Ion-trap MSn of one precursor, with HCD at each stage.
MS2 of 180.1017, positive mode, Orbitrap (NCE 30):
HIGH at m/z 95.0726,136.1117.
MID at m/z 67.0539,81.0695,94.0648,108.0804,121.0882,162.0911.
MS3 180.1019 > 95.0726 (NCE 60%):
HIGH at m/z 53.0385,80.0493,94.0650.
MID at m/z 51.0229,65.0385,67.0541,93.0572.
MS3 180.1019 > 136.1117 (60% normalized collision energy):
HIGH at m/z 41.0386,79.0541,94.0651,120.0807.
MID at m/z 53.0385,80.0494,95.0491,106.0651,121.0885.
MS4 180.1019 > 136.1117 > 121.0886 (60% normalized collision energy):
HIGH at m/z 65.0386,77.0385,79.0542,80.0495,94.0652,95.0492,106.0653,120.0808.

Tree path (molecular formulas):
C10H14NO2+ -(C4H5O2)-> C6H9N+
C10H14NO2+ -(CO2)-> C9H14N+ -(CH3)-> C8H11N+
What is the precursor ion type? [M+H]+. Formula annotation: C10H13NO2. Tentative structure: Cc1cc(C(=O)O)c(C)n1C1CC1.
